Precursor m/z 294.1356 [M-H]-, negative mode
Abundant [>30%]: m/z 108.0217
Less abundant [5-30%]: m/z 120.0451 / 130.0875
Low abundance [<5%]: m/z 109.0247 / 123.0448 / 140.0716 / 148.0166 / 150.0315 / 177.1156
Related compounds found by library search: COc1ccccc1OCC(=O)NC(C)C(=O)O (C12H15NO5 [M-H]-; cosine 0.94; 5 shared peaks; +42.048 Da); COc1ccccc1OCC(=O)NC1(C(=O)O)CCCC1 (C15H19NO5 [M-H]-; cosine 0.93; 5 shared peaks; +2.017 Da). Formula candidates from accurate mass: C15H21NO5 (+3.1 ppm), C10H22ClN5O3 (+6.0 ppm), C16H22FNOS (+7.7 ppm); 19 CHNOPSFCl formulas within 10 ppm. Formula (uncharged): C15H21NO5. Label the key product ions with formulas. 140.0716 C7H10NO2-, 130.0875 C6H12NO2-, 123.0448 C7H7O2-, 120.0451 C7H6NO-, 108.0217 C6H4O2-. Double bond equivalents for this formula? 6. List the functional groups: carboxylic acid; amide; methoxy; benzene ring. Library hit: 2-[2-(4-methoxyphenoxy)acetamido]-4-methylpentanoic acid. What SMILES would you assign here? COc1ccc(OCC(=O)NC(CC(C)C)C(=O)O)cc1. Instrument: Bruker timsTOF Pro 2. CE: 40 eV. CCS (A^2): 176.0.
